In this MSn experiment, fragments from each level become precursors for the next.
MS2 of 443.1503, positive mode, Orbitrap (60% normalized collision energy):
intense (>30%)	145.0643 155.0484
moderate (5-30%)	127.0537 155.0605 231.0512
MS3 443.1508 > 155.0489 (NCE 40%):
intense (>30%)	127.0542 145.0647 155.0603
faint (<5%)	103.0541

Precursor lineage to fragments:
C28H19N4O2+ -(C17H12N4O)-> C11H7O+
Question: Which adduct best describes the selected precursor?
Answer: [M+H]+
Question: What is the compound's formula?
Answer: C28H18N4O2
Question: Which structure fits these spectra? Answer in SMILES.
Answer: O=C(c1ccc2ccccc2c1)c1nn(-c2ccccc2)c2nc(=O)cc(-c3ccccc3)n12
Question: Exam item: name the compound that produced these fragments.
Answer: 3-(2-naphthoyl)-1,5-diphenyl[1,2,4]triazolo[4,3-a]pyrimidin-7(1H)-one
